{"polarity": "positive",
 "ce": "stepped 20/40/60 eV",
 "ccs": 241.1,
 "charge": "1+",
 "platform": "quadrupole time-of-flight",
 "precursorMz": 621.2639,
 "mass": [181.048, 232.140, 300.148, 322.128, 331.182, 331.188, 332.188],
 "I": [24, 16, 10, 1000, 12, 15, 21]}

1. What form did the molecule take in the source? [2M+Na]+
2. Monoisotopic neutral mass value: 299.1382
3. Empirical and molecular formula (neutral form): C15H17N5O2
4. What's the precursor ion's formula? C30H34N10NaO4+
5. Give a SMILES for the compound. CC1CN(C)CC(c2nc(-c3nccc4[nH]ccc34)no2)O1
